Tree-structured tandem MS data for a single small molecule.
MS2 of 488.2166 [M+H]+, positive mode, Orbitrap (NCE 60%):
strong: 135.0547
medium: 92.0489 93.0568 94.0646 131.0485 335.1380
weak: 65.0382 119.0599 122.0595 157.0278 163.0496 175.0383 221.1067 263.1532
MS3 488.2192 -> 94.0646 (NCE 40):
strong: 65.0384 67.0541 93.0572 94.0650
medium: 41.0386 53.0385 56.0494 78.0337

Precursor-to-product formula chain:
C28H30N3O5+ -(C22H22N2O5)-> C6H8N+
formula	C28H29N3O5
smiles	COC(=O)c1[nH]c(C)c(C(O)=C2C(=O)C(=O)N(Cc3cccnc3)C2c2ccc(C(C)C)cc2)c1C
